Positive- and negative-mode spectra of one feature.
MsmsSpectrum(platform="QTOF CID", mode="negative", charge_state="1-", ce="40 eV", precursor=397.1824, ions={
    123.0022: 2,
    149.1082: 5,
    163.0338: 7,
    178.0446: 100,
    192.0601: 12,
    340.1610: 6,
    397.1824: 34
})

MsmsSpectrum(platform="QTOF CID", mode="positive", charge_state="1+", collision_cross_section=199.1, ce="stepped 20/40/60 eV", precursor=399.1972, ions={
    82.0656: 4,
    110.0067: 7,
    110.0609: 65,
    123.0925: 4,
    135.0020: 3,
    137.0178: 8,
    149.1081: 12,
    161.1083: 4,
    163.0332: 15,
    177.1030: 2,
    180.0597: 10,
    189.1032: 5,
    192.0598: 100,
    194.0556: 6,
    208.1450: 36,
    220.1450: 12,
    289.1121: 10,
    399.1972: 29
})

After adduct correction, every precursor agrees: 398.1897 from 397.1824 as [M-H]-, 398.1899 from 399.1972 as [M+H]+.
formula	C20H26N6OS
fragments	from the [M+H]+ precursor, 220.1450 C12H18N3O+; 208.1450 C11H18N3O+; 192.0598 C9H10N3S+; 163.0332 C8H7N2S+; 110.0609 C6H8NO+
smiles	CCc1nc(NCC2CC(=O)N(C)C2c2c(C)nn(C)c2C)c2ccsc2n1
